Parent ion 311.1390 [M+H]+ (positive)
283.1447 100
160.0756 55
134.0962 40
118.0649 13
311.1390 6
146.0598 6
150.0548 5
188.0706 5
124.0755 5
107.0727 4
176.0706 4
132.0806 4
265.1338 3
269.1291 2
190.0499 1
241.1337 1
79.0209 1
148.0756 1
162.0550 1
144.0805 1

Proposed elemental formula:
C18H18N2O3
Main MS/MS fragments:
283.1447 C17H19N2O2+, 188.0706 C11H10NO2+, 160.0756 C10H10NO+, 150.0548 C8H8NO2+, 146.0598 C9H8NO+, 134.0962 C9H12N+, 124.0755 C7H10NO+, 118.0649 C8H8N+
SMILES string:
c1cccc(N2C(=O)CC(Nc3ccc(C)cc3)C2=O)c1OC
MS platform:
Orbitrap ID-X
CE:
20% (normalized)
